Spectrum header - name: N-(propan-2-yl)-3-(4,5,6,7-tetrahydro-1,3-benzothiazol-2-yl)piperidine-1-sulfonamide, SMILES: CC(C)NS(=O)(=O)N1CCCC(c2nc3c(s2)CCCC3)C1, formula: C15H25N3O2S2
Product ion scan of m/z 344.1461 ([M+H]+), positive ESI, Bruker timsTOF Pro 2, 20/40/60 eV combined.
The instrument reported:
≤ 5 %: [154.0691, 179.0769, 180.0844]
5–30 %: [140.0536, 152.0537, 164.0537, 166.0693, 177.0613, 190.0693, 194.1004, 221.1115, 223.1271]
> 30 %: [192.0849, 285.0736, 344.1470]
